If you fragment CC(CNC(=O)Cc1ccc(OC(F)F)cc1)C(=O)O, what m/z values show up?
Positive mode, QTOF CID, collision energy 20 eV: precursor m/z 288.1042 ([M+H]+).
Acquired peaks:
above 30% of base peak: 86.061,157.046,270.094 | 5-30%: 104.071,186.073 | below 5%: 107.050,214.068,242.099
CCS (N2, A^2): 164.4
